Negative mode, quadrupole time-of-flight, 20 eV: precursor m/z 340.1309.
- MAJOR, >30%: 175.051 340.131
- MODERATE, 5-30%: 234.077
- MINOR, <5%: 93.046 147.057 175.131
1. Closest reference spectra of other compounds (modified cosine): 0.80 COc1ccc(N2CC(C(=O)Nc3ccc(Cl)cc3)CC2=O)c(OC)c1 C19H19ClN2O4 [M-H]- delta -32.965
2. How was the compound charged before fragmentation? [M-H]-
3. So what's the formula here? C18H19N3O4
4. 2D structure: COc1ccc(N2CC(C(=O)Nc3ccncc3)CC2=O)c(OC)c1
